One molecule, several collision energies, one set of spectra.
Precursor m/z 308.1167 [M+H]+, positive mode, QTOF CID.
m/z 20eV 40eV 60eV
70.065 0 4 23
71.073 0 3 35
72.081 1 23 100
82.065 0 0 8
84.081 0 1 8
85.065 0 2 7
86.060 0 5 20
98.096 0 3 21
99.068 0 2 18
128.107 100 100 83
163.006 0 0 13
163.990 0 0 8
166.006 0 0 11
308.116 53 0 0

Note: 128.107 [C7H14NO+] is the top peak at low CE, replaced by 72.081 [C4H10N+] once the energy is high.
1. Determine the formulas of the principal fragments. 163.006 C8H4ClN2+, 128.107 C7H14NO+, 99.068 C5H9NO+, 98.096 C6H12N+, 86.060 C4H8NO+, 72.081 C4H10N+, 71.073 C4H9N+, 70.065 C4H8N+
2. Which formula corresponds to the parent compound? C15H18ClN3O2
3. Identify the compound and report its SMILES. CC1COCCN(Cc2nc3ccc(Cl)cc3c(=O)[nH]2)C1
